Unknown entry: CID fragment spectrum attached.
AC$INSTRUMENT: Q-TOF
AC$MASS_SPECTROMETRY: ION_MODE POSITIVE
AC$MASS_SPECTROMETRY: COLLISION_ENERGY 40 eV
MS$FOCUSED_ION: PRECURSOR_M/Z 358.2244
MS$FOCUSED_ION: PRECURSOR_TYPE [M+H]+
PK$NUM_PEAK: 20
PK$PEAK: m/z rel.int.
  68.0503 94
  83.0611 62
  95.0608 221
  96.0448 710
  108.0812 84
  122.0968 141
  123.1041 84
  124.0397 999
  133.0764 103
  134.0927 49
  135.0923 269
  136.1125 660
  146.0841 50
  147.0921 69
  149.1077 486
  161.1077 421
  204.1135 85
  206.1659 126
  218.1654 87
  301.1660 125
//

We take [M+H]+, so the intact neutral weighs 358.2244 - 1.0073 = 357.2171 Da.
A 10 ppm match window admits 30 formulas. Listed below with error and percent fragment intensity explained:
C16H28FN5O3 -1.4 ppm, 93%
C19H27N5O2 +1.8 ppm, 97%
C17H32N3O3P -2.8 ppm, 93%
With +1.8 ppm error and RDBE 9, C19H27N5O2 fits the fragments better than the alternatives.
So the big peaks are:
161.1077 C10H13N2+, loss of C9H15N3O2
149.1077 C9H13N2+, loss of C10H15N3O2
136.1125 C9H14N+, loss of C10H14N4O2
135.0923 C8H11N2+, loss of C11H17N3O2
124.0397 C6H6NO2+, loss of C13H22N4
96.0448 C5H6NO+, loss of C14H22N4O
95.0608 C5H7N2+, loss of C14H21N3O2
Solution: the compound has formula C19H27N5O2 and SMILES Cc1nc(C)c(C(=O)NCC2CCCN(C3CC3)C2c2ccnn2C)o1.
